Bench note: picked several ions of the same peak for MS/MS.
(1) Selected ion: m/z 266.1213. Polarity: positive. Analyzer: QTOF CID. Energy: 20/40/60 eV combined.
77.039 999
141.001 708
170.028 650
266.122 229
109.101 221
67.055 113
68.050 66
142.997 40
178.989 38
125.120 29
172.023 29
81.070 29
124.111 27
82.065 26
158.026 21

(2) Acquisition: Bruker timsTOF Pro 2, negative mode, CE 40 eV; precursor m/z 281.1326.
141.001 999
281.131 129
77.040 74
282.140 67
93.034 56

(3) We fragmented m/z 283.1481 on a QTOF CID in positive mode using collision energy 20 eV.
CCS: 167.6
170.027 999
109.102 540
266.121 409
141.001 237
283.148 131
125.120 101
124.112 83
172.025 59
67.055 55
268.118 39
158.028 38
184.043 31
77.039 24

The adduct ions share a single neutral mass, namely 282.1406 from 266.1213 as [M+H-NH3]+; 282.1399 from 281.1326 as [M-H]-; 282.1408 from 283.1481 as [M+H]+.
1. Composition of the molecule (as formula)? C14H22N2O2S
2. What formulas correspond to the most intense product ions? from the [M+H]+ precursor, 266.121 C14H20NO2S+, 170.027 C7H8NO2S+, 141.001 C6H5O2S+, 125.120 C8H15N+, 109.102 C8H13+
3. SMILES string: NC1(CNS(=O)(=O)c2ccccc2)CCCCCC1
